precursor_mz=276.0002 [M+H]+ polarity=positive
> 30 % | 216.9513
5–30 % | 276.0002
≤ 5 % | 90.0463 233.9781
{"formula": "C8H10IN3", "precursor_ion": "C8H11IN3+", "fragments": "216.9513 C7H6I+", "smiles": "NC(N)=NCc1cccc(I)c1", "name": "Iobenguane", "instrument": "Orbitrap ID-X", "collision_energy": "30% (normalized)"}
